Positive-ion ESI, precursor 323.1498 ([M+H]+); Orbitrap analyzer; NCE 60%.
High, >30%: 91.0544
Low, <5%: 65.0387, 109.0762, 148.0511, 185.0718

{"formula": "C18H18N4O2", "fragments": "91.0544 C7H7+", "diagnostic_ions": "91.0544 = benzyl/tropylium", "groups": "lactam, benzene ring, pyrazole", "smiles": "c1ccccc1CN1CC(Cn2ccn3nccc3c2=O)CC1=O"}
